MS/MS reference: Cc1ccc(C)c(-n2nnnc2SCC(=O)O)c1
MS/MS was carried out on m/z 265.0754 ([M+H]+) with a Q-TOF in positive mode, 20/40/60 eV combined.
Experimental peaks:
# major, 30-100%
178.0561, 177.0488, 145.0765, 191.0639, 163.0343, 147.0915
# moderate, 5-30%
130.0658, 131.0624, 118.0651, 91.0541, 120.0812, 132.0703, 77.0386, 104.0499, 222.0584, 117.0572, 103.0548, 180.0528, 144.0682, 128.0498
